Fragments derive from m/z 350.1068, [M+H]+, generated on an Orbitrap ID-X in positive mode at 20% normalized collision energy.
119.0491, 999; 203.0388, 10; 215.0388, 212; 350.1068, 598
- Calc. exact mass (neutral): 349.0997
- Based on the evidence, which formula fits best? C18H15N5OS
- Annotated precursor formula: C18H16N5OS+
- Fragmentation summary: 215.0388 C10H7N4S+, 119.0491 C8H7O+
- Top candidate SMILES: Cc1ccccc1C(=O)NCc1nnc2ccc(-c3ccsc3)nn12
